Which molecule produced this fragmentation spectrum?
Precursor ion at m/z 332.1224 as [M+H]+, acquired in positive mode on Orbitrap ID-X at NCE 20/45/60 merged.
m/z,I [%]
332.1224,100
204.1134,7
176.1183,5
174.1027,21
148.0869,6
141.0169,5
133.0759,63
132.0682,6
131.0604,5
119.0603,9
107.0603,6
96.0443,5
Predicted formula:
C17H18FN3OS
Structural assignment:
CN(C(=O)CSc1ccc(F)cc1)C1CN(c2ccccn2)C1
